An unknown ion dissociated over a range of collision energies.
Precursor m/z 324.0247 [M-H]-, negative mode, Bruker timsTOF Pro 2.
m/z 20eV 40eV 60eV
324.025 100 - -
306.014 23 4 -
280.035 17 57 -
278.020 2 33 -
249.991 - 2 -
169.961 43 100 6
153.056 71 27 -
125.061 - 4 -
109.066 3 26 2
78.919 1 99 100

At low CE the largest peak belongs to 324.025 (C14H15BrNO3-); by high CE, 78.919 (Br-) is largest.
formula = C14H16BrNO3
smiles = O=C(O)C1CCCCC1C(=O)Nc1ccc(Br)cc1
